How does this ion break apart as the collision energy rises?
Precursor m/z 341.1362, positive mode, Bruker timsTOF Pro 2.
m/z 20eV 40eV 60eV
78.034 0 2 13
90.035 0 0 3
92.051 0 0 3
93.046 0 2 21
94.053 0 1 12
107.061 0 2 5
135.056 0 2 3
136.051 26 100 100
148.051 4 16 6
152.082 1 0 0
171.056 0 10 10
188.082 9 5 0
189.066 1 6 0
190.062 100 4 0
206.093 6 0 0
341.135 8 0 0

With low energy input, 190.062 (C9H8N3O2+) is the prominent product ion; with high energy input, 136.051 (C6H6N3O+) is.
{"adduct": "[M+H]+", "fragments": "190.062 C9H8N3O2+, 171.056 C10H7N2O+, 148.051 C7H6N3O+, 136.051 C6H6N3O+", "formula": "C16H16N6O3", "smiles": "c1ccn2c(=O)n(CCC(=O)Nc3ccc(NC(N)=O)cc3)nc2c1"}
